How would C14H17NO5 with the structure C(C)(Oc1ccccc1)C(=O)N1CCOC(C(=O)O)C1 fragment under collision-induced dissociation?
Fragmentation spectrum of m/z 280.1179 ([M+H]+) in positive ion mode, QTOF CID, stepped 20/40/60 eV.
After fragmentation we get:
high: [121.066 [C8H9O+]; 86.061 [C4H8NO+]]
mid: [280.119 [C14H18NO5+]; 77.040 [C6H5+]; 158.082 [C7H12NO3+]; 132.066 [C5H10NO3+]; 140.071 [C7H10NO2+]; 234.114 [C13H16NO3+]; 186.077 [C8H12NO4+]; 93.071 [C7H9+]; 112.076 [C6H10NO+]; 187.084 [C8H13NO4+]]
